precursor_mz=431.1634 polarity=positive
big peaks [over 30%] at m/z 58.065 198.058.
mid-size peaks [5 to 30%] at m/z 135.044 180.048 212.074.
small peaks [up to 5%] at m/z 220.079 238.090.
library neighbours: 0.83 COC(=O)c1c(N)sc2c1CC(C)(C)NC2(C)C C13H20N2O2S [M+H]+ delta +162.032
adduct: [M+H]+
neutral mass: 430.1562
formula: C22H26N2O5S
precursor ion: C22H27N2O5S+
fragments: 238.090 C12H16NO2S+; 212.074 C10H14NO2S+; 198.058 C9H12NO2S+; 180.048 C9H10NOS+; 135.044 C8H7O2+; 58.065 C3H8N+
rdbe: 11
smiles: CC1(C)NC(C)(C)Cc2c1sc(NC(=O)Cc1ccc3c(c1)OCO3)c2C(=O)OC
instrument: Orbitrap ID-X
collision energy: NCE 60%
